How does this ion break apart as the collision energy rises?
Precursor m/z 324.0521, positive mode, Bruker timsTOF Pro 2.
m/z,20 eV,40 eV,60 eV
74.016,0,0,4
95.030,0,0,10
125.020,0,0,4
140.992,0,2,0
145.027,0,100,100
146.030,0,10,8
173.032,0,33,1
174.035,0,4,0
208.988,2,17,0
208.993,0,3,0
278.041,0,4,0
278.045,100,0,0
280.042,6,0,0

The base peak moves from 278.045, C11H11F3NO2S+, at the lowest energy to 145.027, C7H4F3+, at the highest.
ADDUCT	[M+H]+
FRAGMENTS	278.045 C11H11F3NO2S+, 208.988 C7H4F3O2S+, 145.027 C7H4F3+
FORMULA	C12H12F3NO4S
NAME	1-[3-(trifluoromethyl)benzenesulfonyl]pyrrolidine-2-carboxylic acid
SMILES	c1c(C(F)(F)F)cccc1S(=O)(=O)N1CCCC1C(=O)O
